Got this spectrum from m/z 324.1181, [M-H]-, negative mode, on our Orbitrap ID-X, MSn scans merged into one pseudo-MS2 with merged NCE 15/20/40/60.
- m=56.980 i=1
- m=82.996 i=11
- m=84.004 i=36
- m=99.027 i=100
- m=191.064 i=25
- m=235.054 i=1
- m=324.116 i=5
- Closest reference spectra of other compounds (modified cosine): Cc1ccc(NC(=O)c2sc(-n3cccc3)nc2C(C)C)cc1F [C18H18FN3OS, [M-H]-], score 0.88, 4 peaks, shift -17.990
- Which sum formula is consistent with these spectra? C18H19N3OS
- Major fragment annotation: 191.064 C10H11N2S-
- functional_groups: amide, benzene ring, thiazole
- Output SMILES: c1cccc(CNC(=O)c2sc(-n3cccc3)nc2C(C)C)c1
- Name: N-BENZYL-4-(PROPAN-2-YL)-2-(1H-PYRROL-1-YL)-1,3-THIAZOLE-5-CARBOXAMIDE
